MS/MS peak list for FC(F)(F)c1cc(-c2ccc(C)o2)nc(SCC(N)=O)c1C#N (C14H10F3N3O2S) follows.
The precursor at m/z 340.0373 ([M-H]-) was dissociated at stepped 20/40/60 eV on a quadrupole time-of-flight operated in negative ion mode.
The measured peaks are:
202.9903=3;
212.9928=3;
214.0012=4;
232.9995=3;
234.0065=5;
249.0276=3;
253.0062=14;
254.0122=10;
262.0016=6;
266.0545=14;
281.0007=15;
282.0080=100;
297.0297=3;
313.0274=4;
323.0113=12;
340.0363=34
CCS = 185.2
